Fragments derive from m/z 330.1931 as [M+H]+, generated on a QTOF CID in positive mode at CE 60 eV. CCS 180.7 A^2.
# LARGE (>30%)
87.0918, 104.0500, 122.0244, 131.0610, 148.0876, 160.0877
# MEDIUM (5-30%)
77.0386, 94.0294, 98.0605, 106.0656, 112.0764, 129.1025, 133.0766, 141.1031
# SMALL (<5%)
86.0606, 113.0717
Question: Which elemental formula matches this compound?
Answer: C17H23N5O2
Question: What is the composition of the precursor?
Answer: C17H24N5O2+
Question: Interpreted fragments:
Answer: 160.0877 C9H10N3+, 148.0876 C8H10N3+, 131.0610 C8H7N2+, 104.0500 C7H6N+, 87.0918 C4H11N2+
Question: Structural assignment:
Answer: CC(=O)N1CCN(C(=O)CCNc2nc(C)cc(C)c2C#N)CC1
